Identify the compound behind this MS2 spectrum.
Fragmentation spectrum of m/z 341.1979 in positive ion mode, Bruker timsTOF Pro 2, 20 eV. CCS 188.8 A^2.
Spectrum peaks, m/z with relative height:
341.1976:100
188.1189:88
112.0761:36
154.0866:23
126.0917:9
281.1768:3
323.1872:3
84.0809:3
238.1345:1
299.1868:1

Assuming [M+H]+, subtracting the adduct gives 341.1979 - 1.0073 = 340.1906 Da for the neutral.
39 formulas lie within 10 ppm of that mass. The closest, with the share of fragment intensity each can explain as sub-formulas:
C16H25FN4O3 -1.3 ppm, 100%
C19H24N4O2 +2.1 ppm, 100%
C17H29N2O3P -2.8 ppm, 100%
C9H22F2N10O2 +3.2 ppm, 100%
C18H29ClN2O2 -3.3 ppm, 100%
Rather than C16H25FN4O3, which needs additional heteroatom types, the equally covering C19H24N4O2 is selected (+2.1 ppm, RDBE 10).
Diagnostic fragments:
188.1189 C11H14N3+, loss of C8H11NO2
154.0866 C8H12NO2+, loss of C11H13N3
126.0917 C7H12NO+, loss of C12H13N3O
112.0761 C6H10NO+, loss of C13H15N3O
Note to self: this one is c1c(C)cc(-c2cc(NC(=O)C3CCN(C(C)=O)CC3)[nH]n2)cc1C, C19H24N4O2.
